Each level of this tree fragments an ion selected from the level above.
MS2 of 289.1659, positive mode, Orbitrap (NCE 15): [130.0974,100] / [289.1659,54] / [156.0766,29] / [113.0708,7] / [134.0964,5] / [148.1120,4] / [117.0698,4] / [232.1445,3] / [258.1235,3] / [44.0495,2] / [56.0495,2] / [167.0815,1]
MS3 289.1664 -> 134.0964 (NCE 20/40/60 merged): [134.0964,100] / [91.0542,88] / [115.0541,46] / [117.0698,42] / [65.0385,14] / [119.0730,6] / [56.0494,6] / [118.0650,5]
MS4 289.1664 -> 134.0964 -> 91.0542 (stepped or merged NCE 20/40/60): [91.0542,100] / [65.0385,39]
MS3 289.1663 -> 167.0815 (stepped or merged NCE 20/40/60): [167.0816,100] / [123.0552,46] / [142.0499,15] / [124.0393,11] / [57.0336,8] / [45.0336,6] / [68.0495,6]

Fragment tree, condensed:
C15H21N4O2+ -(C6H9N3O2)-> C9H12N+ -(C2H5N)-> C7H7+
C15H21N4O2+ -(C7H10N2)-> C8H11N2O2+
ADDUCT	[M+H]+
FORMULA	C15H20N4O2
SMILES	C1(c2ccccc2)CC1NC(=O)N1CC(NC(=O)NC)C1
NAME	3-[(methylcarbamoyl)amino]-N-[(1R,2S)-2-phenylcyclopropyl]azetidine-1-carboxamide
